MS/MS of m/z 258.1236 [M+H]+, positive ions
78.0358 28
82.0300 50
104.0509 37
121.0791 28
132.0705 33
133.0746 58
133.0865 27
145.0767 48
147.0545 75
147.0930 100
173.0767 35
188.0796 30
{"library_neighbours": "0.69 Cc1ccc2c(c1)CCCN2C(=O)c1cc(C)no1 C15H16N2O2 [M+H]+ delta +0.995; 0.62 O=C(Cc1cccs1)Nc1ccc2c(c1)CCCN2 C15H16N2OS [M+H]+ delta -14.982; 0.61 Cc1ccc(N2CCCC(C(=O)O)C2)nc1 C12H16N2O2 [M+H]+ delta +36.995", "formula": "C14H15N3O2", "rdbe": "9", "smiles": "Cc1cc(C(=O)Nc2ccc3c(c2)CCCN3)on1", "instrument": "Bruker timsTOF Pro 2", "collision_energy": "40 eV", "ccs": "162.3"}
